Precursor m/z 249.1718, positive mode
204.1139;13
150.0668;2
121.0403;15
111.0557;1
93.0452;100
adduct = [M+H]+
neutral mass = 248.1637
formula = C13H20N4O
fragments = 204.1139 C11H14N3O+; 121.0403 C6H5N2O+; 93.0452 C5H5N2+
neutral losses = C2H7N (dimethylamine or ethylamine) to 204.1139
name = 6-[3-(dimethylamino)piperidine-1-carbonyl]pyridin-2-amine
smiles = CN(C)C1CCCN(C(=O)c2cccc(N)n2)C1
instrument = Bruker timsTOF Pro 2
collision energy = 40 eV
ccs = 155.7
